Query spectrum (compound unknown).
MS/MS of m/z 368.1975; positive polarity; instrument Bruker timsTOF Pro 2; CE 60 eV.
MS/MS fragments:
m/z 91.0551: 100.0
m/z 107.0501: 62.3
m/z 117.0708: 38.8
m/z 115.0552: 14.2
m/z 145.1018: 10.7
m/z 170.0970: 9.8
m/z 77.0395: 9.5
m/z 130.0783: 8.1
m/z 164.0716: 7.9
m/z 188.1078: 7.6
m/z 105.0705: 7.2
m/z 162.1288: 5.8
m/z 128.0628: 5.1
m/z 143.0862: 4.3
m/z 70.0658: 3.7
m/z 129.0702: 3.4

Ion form [M+H]+; neutral M computed as 368.1975 - 1.0073 = 367.1902.
My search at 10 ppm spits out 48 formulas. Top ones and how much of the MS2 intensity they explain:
C14H25N9OS -0.1 ppm, 100%
C18H26FN3O4 -1.4 ppm, 100%
C21H25N3O3 +1.7 ppm, 100%
C19H30NO4P -2.8 ppm, 100%
C16H26ClN7O +4.1 ppm, 100%
Rather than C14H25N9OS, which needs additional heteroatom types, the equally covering C21H25N3O3 is selected (+1.7 ppm, RDBE 11).
MS2 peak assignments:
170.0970 C12H12N+, loss of C9H14N2O3
164.0716 C9H10NO2+, loss of C12H16N2O
145.1018 C11H13+, loss of C10H13N3O3
130.0783 C10H10+, loss of C11H16N3O3
117.0708 C9H9+, loss of C12H17N3O3
115.0552 C9H7+, loss of C12H19N3O3
107.0501 C7H7O+, loss of C14H19N3O2
91.0551 C7H7+, loss of C14H19N3O3; benzyl/tropylium
77.0395 C6H5+, loss of C15H21N3O3; phenyl
Candidate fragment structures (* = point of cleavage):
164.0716 *Cc1cccc(OCC(N)=O)c1
145.1018 *CCCC(*)Cc1ccccc1
130.0783 *CCC(*)Cc1ccccc1
117.0708 *CC(*)Cc1ccccc1
Answer: C21H25N3O3, O(CC(N)=O)c1cccc(CNC(=O)N2CCCC2Cc2ccccc2)c1
Exact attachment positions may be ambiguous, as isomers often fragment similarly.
